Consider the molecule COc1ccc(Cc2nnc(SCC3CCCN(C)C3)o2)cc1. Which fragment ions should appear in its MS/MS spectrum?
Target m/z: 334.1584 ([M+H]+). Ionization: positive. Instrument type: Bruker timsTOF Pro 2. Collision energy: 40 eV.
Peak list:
ProductMz|Rel. Int.|Ion
84.082|11|C5H10N+
97.089|8|C6H11N+
98.097|12|C6H12N+
110.097|20|C7H12N+
112.113|90|C7H14N+
144.085|100|C7H14NS+
187.091|66|
CCS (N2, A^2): 173.7
